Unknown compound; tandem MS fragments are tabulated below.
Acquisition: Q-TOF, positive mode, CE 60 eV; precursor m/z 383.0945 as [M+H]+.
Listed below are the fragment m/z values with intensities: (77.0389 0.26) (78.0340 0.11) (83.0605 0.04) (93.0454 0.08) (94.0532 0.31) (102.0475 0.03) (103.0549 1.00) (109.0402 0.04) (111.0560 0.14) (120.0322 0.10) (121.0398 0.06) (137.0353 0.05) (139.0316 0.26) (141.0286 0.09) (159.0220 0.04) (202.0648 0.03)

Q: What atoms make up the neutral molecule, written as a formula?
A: C16H19ClN4O3S
Q: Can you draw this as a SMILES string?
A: CC(NC(=O)Nc1ccc(S(=O)(=O)N(C)C)cn1)c1cccc(Cl)c1
